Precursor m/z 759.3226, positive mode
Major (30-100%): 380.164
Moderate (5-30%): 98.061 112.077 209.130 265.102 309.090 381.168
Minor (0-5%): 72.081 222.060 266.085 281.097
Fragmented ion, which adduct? [2M+H]+. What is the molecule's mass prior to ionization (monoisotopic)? 379.1566. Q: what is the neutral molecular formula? C18H25N3O4S. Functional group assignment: amide, sulfone, urea, benzene ring, piperidine, pyrrolidine. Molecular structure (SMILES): CS(=O)(=O)c1cccc(NC(=O)C2CCN(C(=O)N3CCCC3)CC2)c1. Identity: N-(3-methanesulfonylphenyl)-1-(pyrrolidine-1-carbonyl)piperidine-4-carboxamide. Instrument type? Bruker timsTOF Pro 2. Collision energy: 20/40/60 eV combined. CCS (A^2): 258.9.
